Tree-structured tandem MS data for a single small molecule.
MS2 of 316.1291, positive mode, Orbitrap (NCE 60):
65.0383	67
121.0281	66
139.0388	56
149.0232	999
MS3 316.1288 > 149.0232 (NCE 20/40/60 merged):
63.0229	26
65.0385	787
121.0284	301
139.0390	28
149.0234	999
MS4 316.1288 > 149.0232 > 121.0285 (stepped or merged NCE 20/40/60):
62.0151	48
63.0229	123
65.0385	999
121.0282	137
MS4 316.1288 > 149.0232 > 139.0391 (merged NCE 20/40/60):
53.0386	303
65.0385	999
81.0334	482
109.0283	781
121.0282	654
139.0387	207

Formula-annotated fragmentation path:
C16H18N3O4+ -(C8H13N3O)-> C8H5O3+ -(CO)-> C7H5O2+
1. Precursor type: [M+H]+
2. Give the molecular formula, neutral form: C16H17N3O4
3. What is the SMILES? Nc1cc(C2CCN(C(=O)c3ccc4c(c3)OCO4)CC2)no1
4. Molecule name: 3-[1-(2H-1,3-BENZODIOXOLE-5-CARBONYL)PIPERIDIN-4-YL]-1,2-OXAZOL-5-AMINE
